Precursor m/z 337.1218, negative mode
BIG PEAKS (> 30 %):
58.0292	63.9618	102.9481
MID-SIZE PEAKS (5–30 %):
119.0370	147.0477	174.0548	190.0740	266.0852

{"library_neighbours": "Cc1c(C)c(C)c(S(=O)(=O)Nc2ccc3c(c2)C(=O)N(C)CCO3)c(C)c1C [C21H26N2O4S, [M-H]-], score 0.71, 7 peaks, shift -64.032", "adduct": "[M-H]-", "neutral_mass": "338.1300", "candidate_formulas": "C17H23FN2S2 (+1.2 ppm), C16H22N2O4S (-2.8 ppm), C14H21F3N2O2S (+4.4 ppm); 35 CHNOPSFCl formulas within 5 ppm", "formula": "C16H22N2O4S", "precursor_ion": "C16H21N2O4S-", "smiles": "CN1CCOc2ccc(NS(=O)(=O)C3CCCCC3)cc2C1=O", "instrument": "Orbitrap ID-X", "collision_energy": "NCE 60"}
